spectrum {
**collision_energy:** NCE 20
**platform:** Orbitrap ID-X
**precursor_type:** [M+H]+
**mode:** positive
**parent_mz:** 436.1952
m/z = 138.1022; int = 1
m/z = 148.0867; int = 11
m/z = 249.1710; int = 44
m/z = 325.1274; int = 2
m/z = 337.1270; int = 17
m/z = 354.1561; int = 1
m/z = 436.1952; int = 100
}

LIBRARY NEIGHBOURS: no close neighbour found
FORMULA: C21H24F3N5O2
GROUPS: amide, urea, benzene ring, imidazole, trifluoromethyl
SMILES: Cn1c(CNC(=O)C2CCC2)nc2c1CN(C(=O)Nc1ccc(C(F)(F)F)cc1)CC2
